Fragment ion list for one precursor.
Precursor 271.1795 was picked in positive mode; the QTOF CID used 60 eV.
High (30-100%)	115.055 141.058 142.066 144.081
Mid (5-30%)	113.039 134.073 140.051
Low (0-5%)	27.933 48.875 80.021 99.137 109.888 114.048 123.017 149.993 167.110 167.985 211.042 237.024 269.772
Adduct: [M+H]+
Formula: C17H22N2O
Smiles: CC1CCN(Cc2cccc3ncccc23)C(CO)C1
